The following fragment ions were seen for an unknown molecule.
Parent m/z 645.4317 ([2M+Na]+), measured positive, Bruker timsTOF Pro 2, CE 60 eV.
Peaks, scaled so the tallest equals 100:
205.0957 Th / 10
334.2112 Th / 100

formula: C16H29N3O3
groups: amide; urea; piperidine; morpholine
smiles: CC(=O)N1CCC(CNC(=O)N2CC(C)OC(C)(C)C2)CC1
